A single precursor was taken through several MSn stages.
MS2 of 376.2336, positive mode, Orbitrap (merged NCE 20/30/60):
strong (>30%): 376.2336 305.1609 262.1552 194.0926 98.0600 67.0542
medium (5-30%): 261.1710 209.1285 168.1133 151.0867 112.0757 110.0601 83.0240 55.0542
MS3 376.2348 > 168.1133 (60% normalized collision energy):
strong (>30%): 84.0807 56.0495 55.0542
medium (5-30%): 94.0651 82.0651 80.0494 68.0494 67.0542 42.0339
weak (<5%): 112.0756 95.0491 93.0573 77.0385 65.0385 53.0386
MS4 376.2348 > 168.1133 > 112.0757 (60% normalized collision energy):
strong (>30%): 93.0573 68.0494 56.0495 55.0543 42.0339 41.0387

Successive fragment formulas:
C19H30N5O3+ -(C11H16N2O2)-> C8H14N3O+ -(C2H4N2)-> C6H10NO+
Precursor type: [M+H]+. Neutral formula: C19H29N5O3. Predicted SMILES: Cc1noc(C2CCN(C(=O)C3CCN(C(=O)N4CCCC4)CC3)CC2)n1.
